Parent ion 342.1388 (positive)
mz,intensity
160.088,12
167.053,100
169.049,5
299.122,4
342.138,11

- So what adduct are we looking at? [M+H]+
- Calculate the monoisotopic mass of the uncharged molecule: 341.1310
- Possible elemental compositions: C11H18F3N5O4 (+1.3 ppm), C17H19N5OS (+1.4 ppm), C19H20ClN3O (+6.0 ppm), C9H15F4N9O (-6.0 ppm), C12H25FN3O3PS (-6.8 ppm); 55 CHNOPSFCl formulas within 10 ppm
- Empirical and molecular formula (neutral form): C17H19N5OS
- Structure, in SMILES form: c1c(CNc2cccc(-n3nnnc3C)c2)ccc(SC)c1OC
- Which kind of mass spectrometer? Bruker timsTOF Pro 2
- Collision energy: 20 eV
- CCS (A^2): 178.7
